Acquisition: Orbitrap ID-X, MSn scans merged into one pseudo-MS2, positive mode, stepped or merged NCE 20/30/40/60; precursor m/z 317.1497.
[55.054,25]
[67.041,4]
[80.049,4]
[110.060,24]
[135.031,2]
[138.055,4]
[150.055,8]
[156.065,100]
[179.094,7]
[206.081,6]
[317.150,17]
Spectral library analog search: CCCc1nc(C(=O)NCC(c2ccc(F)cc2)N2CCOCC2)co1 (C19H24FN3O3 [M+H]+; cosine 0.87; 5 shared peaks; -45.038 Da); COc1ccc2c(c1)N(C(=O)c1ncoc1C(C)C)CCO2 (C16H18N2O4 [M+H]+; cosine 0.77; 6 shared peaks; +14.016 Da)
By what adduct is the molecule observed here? [M+H]+
Neutral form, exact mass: 316.1423
What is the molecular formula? C17H20N2O4
Ring/double-bond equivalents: 9
Give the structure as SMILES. CCCc1nc(C(=O)N2CC(C)Oc3ccc(OC)cc32)co1
